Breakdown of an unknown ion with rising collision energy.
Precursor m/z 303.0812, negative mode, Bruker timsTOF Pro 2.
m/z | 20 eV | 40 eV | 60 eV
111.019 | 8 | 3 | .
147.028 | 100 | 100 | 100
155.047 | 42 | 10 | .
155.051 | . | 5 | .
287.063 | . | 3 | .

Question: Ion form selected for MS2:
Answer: [M-H]-
Question: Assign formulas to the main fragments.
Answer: 155.047 C6H7N2O3-; 147.028 C9H7S-
Question: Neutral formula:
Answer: C15H16N2O3S
Question: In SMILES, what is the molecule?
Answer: Cc1ccc2sc(C(=O)N3CCOCC3C(N)=O)cc2c1
Question: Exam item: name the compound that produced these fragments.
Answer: 4-(5-methyl-1-benzothiophene-2-carbonyl)morpholine-3-carboxamide
